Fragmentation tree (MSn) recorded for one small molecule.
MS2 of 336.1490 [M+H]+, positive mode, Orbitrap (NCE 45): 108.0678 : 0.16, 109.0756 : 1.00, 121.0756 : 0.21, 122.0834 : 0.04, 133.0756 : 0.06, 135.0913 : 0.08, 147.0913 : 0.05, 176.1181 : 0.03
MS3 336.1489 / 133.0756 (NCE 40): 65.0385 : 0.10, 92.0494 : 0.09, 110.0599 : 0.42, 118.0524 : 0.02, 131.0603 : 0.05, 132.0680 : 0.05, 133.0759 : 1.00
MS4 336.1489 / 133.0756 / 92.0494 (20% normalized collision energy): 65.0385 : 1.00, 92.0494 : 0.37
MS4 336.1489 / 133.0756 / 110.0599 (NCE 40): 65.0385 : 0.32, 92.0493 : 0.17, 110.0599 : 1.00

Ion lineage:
C15H22N5O2S+, minus C7H13N3O2S gives C8H9N2+, minus C2H3N gives C6H6N+
FORMULA	C15H21N5O2S
SMILES	Cc1ccnc(N2CCN(S(=O)(=O)c3c(C)cnn3C)CC2)c1
